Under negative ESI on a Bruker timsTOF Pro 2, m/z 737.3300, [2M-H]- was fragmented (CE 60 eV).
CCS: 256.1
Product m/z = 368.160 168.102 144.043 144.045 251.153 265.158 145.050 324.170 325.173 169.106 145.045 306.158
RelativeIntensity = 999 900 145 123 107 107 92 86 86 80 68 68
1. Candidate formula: C20H23N3O4
2. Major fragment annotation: 368.160 C20H22N3O4-, 168.102 C9H14NO2-, 144.045 C9H6NO-
3. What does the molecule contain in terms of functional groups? carboxylic acid, amide, benzene ring, pyrrolidine
4. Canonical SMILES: O=c1c2ccccc2c(C)nn1CC(=O)N1C(C(=O)O)CC2CCCCC21
